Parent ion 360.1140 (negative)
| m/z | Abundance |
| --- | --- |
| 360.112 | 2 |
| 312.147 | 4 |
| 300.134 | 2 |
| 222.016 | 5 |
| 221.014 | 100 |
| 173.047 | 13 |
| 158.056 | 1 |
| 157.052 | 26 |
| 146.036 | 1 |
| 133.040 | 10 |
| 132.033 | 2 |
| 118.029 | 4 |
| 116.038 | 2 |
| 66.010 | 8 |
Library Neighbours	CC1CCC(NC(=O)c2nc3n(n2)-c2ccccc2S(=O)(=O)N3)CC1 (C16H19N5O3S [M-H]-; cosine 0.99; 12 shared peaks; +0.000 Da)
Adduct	[M-H]-
Formula	C16H19N5O3S
Smiles	O=C(NC1CCCCCC1)c1nc2n(n1)-c1ccccc1S(=O)(=O)N2
Instrument	Bruker timsTOF Pro 2
Collision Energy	40 eV
Ccs	191.7
